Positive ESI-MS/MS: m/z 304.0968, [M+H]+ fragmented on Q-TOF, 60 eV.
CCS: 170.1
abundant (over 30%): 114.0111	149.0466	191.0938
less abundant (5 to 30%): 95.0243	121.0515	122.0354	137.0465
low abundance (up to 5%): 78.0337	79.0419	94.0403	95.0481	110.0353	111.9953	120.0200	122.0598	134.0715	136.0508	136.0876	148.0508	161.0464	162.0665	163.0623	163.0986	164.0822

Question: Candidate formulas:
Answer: C17H15F2NS (+0.6 ppm), C8H18FN3O6S (-1.7 ppm), C14H14ClN5O (+2.8 ppm), C14H16F3NOS (-3.1 ppm), C11H18ClN5OS (-8.4 ppm); 52 CHNOPSFCl formulas within 10 ppm
Question: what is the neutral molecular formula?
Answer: C14H14ClN5O
Question: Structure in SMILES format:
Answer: O=C(Nc1cncnc1N1CCCC1)c1cc(Cl)ccn1
